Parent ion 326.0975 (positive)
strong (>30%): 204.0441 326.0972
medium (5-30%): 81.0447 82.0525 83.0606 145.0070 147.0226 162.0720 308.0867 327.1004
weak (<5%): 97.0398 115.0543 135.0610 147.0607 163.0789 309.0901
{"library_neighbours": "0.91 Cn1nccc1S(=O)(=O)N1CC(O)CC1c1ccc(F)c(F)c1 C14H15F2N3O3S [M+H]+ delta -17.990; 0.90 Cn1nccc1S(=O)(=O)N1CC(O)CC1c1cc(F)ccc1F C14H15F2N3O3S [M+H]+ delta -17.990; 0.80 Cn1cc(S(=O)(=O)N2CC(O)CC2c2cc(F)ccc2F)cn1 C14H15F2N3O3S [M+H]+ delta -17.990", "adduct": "[M+H]+", "formula": "C14H16FN3O3S", "smiles": "Cn1nccc1S(=O)(=O)N1CC(O)CC1c1ccc(F)cc1", "instrument": "Bruker timsTOF Pro 2", "collision_energy": "20/40/60 eV combined", "ccs": "166.1"}
